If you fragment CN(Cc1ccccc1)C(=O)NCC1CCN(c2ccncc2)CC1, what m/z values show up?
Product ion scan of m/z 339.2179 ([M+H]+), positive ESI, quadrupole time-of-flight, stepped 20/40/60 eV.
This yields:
339.2184		58 = C20H27N4O+
218.1293		100 = C12H16N3O+
175.1235		3 = C11H15N2+
161.1079		5 = C10H13N2+
147.0922		2 = C9H11N2+
133.0766		4 = C8H9N2+
120.0700		5 = C7H8N2+
108.0688		6 = C6H8N2+
107.0610		6 = C6H7N2+
91.0548		6 = C7H7+
80.0496		3 = C5H6N+
CCS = 187.2
